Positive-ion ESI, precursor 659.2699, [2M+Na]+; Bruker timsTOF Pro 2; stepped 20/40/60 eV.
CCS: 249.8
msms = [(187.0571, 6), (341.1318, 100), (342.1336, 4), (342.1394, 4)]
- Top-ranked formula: C17H22N2O2S
